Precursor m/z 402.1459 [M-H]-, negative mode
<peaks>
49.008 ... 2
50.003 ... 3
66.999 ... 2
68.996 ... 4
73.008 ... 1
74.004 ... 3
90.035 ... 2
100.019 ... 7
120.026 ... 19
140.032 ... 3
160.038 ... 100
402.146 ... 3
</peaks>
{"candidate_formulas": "C23H27ClFNS (-1.2 ppm), C18H24F3N3O2S (-2.4 ppm), C12H24ClF2N7O4 (-3.6 ppm); 65 CHNOPSFCl formulas within 5 ppm", "formula": "C18H24F3N3O2S", "fragments": "160.038 C7H5F3N-; 120.026 C7H3FN-; 100.019 C7H2N-", "smiles": "O=C(NCC1(N2CCSCC2)CCOCC1)Nc1cccc(C(F)(F)F)c1", "instrument": "Orbitrap ID-X, MSn scans merged into one pseudo-MS2", "collision_energy": "stepped or merged NCE 20/30/40/60"}
